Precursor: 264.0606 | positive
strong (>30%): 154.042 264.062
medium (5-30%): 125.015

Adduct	[M+H]+
Candidate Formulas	C14H14ClNS (-0.9 ppm), C8H13ClF3NO3 (-1.1 ppm), C9H11F2N3O2S (-2.6 ppm), C11H12ClF2NO2 (+3.3 ppm), C7H5F4N7 (-3.5 ppm); 11 CHNOPSFCl formulas within 5 ppm
Formula	C14H14ClNS
Fragments	154.042 C8H9ClN+, 125.015 C7H6Cl+
Rdbe	8
Class	Thienopyridines
Name	ticlopidine
Smiles	Clc1ccccc1CN1CCc2sccc2C1
Instrument	Orbitrap ID-X
Collision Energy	NCE 20%
